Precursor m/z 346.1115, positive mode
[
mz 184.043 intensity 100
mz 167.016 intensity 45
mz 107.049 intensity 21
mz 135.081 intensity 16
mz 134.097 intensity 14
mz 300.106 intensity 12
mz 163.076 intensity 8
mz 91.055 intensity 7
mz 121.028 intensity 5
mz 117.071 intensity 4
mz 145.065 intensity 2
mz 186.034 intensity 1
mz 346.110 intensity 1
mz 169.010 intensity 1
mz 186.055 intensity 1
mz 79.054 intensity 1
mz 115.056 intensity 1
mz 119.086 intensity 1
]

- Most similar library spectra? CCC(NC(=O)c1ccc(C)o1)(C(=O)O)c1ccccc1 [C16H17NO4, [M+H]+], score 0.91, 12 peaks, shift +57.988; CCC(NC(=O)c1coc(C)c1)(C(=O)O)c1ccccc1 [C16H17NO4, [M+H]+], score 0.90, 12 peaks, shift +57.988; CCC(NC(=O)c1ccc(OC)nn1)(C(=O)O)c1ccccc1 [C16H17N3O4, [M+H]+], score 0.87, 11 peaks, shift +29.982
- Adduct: [M+H]+
- Which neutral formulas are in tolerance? C9H18F6N3O2P (+0.4 ppm), C18H19NO4S (+2.2 ppm), C21H16ClN3 (+2.7 ppm), C15H18ClF2N3O2 (-3.9 ppm); 76 CHNOPSFCl formulas within 10 ppm
- Assigned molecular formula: C18H19NO4S
- Structure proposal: CCC(NC(=O)c1ccc(S(C)=O)cc1)(C(=O)O)c1ccccc1
- Instrument: Bruker timsTOF Pro 2
- CE: 20 eV
- Collision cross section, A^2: 182.4
